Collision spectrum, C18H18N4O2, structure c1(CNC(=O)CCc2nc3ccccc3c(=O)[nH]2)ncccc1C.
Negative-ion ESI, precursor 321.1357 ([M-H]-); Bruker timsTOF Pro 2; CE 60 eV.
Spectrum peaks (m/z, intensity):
[90.034,4] C6H4N-
[102.036,3] C7H4N-
[144.034,2] C8H4N2O-
[158.049,17] C9H6N2O-
[171.057,100] C10H7N2O-
[173.073,6] C10H9N2O-
[199.057,3]
